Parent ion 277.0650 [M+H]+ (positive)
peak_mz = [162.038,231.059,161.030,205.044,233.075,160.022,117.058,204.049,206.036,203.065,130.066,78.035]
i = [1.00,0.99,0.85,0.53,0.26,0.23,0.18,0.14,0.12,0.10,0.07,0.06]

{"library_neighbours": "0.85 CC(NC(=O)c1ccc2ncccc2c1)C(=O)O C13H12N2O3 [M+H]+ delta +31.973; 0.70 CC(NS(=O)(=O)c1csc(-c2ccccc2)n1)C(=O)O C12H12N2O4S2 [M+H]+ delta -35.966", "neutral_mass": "276.0569", "formula": "C13H12N2O3S", "fragments": "233.075 C12H13N2OS+, 231.059 C12H11N2OS+, 205.044 C10H9N2OS+, 162.038 C9H8NS+, 161.030 C9H7NS+", "groups": "carboxylic acid; amide; pyridine; thiophene", "smiles": "CC(NC(=O)c1ccc(-c2cccnc2)s1)C(=O)O", "instrument": "Bruker timsTOF Pro 2", "collision_energy": "40 eV", "ccs": "171.4"}
